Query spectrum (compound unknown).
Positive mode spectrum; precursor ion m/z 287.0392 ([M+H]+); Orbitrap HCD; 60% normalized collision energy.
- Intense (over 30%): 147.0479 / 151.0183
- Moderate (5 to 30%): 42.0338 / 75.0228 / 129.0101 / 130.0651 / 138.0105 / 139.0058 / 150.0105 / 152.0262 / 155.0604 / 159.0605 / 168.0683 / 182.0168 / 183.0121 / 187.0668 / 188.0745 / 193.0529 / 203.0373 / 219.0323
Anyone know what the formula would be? C12H9ClF2N2O2. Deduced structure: Cc1nn(-c2ccccc2Cl)c(C(F)F)c1C(=O)O.
